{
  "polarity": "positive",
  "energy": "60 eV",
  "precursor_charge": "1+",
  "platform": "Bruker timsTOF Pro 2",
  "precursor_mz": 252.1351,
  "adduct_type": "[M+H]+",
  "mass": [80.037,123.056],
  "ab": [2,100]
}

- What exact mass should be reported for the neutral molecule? 251.1270
- Possible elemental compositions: C9H18FN3O4 (-1.2 ppm), C10H22NO4P (-3.3 ppm), C12H17N3O3 (+3.3 ppm), C11H22ClNO3 (-4.0 ppm), C12H17F4N (-7.5 ppm); 8 CHNOPSFCl formulas within 10 ppm
- Molecular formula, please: C12H17N3O3
- Note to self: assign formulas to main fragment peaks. 123.056 C6H7N2O+
- Predicted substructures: carboxylic acid, amide, pyrazole
- Can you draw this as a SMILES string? Cc1cc(C(=O)N(C2CC2)C(C)C(=O)O)nn1C
